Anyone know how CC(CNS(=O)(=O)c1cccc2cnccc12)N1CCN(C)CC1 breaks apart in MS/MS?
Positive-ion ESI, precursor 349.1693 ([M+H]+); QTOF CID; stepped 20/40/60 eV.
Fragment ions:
98.0969 76
101.0394 61
101.1078 137
127.1239 69
128.0501 614
141.1392 133
192.0112 78
349.1697 999
